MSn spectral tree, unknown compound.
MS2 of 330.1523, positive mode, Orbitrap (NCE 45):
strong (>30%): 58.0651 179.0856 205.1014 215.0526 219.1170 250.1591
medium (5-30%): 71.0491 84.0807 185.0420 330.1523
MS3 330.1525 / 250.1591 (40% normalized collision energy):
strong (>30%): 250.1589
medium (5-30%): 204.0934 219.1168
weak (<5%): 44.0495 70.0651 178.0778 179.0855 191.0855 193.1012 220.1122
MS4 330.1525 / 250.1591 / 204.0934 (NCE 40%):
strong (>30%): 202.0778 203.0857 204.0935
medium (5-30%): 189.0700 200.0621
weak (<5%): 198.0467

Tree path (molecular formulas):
C19H24NO2S+, minus CH4O2S gives C18H20N+, minus C2H8N gives C16H12+
Which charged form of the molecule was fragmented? [M+H]+
Predicted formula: C19H23NO2S
Annotation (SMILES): CN(C)CCCC1c2ccccc2-c2ccccc2CS1(=O)=O
